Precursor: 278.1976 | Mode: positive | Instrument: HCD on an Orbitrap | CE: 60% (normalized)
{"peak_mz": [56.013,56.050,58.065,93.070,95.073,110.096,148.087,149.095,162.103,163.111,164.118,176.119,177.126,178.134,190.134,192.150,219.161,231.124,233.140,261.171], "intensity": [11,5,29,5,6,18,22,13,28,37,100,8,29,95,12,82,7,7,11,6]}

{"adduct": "[M+H]+", "formula": "C14H23N5O", "smiles": "CC(C)(C)c1ccnc(N2CCCN(C(N)=O)CC2)n1", "name": "4-(4-tert-butylpyrimidin-2-yl)-1,4-diazepane-1-carboxamide"}
